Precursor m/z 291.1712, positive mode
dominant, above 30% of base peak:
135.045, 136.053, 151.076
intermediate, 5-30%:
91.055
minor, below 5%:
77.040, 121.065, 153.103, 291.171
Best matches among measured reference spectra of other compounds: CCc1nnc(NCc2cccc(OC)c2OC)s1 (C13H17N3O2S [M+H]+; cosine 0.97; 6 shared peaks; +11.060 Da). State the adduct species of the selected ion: [M+H]+. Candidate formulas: C16H22N2O3 (+3.0 ppm), C11H23ClN6O (+6.0 ppm), C11H22F4N2O2 (+7.5 ppm); 15 CHNOPSFCl formulas within 10 ppm. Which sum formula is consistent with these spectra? C16H22N2O3. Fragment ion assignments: 151.076 C9H11O2+, 136.053 C8H8O2+, 135.045 C8H7O2+, 91.055 C7H7+, 77.040 C6H5+. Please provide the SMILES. COc1cccc(CNc2cc(C(C)(C)C)on2)c1OC. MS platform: Bruker timsTOF Pro 2. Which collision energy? stepped 20/40/60 eV. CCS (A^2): 171.1.
